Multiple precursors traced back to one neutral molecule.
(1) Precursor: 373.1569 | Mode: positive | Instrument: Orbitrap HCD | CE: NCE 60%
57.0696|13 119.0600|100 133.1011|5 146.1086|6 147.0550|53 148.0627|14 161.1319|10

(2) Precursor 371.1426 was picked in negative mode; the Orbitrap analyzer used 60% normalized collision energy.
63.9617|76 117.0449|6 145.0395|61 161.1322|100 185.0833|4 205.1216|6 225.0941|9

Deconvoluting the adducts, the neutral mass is 372.1496 from 373.1569 as [M+H]+; 372.1499 from 371.1426 as [M-H]-.
- Best-fit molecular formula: C20H24N2O3S
- What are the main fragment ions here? from the [M+H]+ precursor, 161.1319 C12H17+; 148.0627 C8H8N2O+; 147.0550 C8H7N2O+; 119.0600 C7H7N2+; 57.0696 C4H9+
- Propose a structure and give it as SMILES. Cc1cc(C(C)(C)C)cc(C)c1S(=O)(=O)N1CC(=O)Nc2ccccc21
